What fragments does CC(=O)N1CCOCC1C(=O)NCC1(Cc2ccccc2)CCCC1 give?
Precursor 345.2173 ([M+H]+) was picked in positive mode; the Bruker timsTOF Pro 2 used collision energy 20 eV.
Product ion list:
156.0662 100
128.0711 45
86.0599 6
190.1599 3
